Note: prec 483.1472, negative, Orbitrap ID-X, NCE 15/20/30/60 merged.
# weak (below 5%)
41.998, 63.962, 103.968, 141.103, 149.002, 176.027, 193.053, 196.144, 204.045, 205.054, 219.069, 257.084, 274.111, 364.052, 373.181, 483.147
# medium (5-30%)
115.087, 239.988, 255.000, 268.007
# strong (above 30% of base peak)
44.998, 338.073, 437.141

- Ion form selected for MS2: [M+HCOO]-
- What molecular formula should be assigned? C20H27ClN4O3S
- Candidate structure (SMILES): C(=O)(NC1CCN(C2=NS(=O)(=O)C(c3ccc(Cl)cc3)=C2C)CC1)NC(C)(C)C
- Compound: 1-{1-[5-(4-CHLOROPHENYL)-4-METHYL-1,1-DIOXIDO-3-ISOTHIAZOLYL]-4-PIPERIDINYL}-3-(2-METHYL-2-PROPANYL)UREA
